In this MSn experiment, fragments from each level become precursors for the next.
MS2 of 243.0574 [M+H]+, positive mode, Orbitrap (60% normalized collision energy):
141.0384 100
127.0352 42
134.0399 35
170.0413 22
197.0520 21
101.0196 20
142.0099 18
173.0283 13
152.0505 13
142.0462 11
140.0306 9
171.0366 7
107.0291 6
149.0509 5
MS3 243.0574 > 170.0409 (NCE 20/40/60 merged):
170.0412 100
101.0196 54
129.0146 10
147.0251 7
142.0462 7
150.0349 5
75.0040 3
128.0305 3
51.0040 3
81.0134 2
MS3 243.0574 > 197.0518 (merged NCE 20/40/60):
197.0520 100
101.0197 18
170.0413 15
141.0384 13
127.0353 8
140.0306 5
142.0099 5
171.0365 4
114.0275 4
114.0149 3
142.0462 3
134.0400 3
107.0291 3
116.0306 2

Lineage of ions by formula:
C10H9F2N2O3+ -(C2H3NO2)-> C8H6F2NO+
C10H9F2N2O3+ -(CH2O2)-> C9H7F2N2O+
formula	C10H8F2N2O3
smiles	O=C(O)c1cc(N2CCNC2=O)c(F)cc1F
